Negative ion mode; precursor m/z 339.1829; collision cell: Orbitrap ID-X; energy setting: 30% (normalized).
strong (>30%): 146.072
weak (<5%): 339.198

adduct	[M-H]-
neutral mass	340.1899
candidate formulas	C19H24N4O2 (+0.7 ppm), C12H24N10S (-1.3 ppm), C9H22F2N10O2 (+1.9 ppm); 19 CHNOPSFCl formulas within 5 ppm
formula	C19H24N4O2
precursor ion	C19H23N4O2-
fragments	146.072 C8H8N3-
rdbe	10
smiles	Cc1cc(NC(=O)NC2C3CCOC3C23CCCC3)cn2ccnc12
